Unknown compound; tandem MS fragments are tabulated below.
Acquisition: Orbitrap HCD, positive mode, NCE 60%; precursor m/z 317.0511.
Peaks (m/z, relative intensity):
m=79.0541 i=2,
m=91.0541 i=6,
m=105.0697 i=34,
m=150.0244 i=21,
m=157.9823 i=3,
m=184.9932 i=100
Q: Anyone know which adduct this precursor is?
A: [M+H]+
Q: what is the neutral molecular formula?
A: C16H13ClN2OS
Q: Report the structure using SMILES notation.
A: O=C(CCc1ccccc1)Nc1nc2ccc(Cl)cc2s1
